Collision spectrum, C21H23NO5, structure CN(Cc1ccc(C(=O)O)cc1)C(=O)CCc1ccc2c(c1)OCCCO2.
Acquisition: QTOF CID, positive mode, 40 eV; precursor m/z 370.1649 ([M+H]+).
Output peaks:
163.076 999 C10H11O2+
135.045 751 C8H7O2+
107.050 136 C7H7O+
166.087 86 C9H12NO2+
117.071 34 C9H9+
148.077 32 C9H10NO+
177.092 30 C11H13O2+
205.086 25 C12H13O3+
123.045 23 C7H7O2+
77.040 20 C6H5+
135.082 20 C9H11O+
CCS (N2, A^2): 191.9
